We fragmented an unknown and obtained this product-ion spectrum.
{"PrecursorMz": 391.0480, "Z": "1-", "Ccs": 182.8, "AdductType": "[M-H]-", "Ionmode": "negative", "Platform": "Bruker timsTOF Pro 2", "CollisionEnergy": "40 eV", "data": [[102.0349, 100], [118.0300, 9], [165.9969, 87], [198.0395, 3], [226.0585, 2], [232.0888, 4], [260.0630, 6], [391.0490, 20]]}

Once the [M-H]- adduct is accounted for, M = 391.0480 + 1.0073 = 392.0553 Da.
230 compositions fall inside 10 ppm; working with C17H11F3N4O2S (-0.5 ppm; RDBE 13).
Fragment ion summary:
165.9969 C7H4NO2S-, loss of C10H6F3N3
102.0349 C7H4N-, loss of C10H6F3N3O2S
Explained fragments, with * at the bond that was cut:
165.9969 *S(=O)(=O)c1cccc(C#N)c1
102.0349 *c1cccc(C#N)c1
Structure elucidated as N#Cc1cccc(S(=O)(=O)Nc2cnn(-c3ccccc3)c2C(F)(F)F)c1; its formula is C17H11F3N4O2S.
Isomers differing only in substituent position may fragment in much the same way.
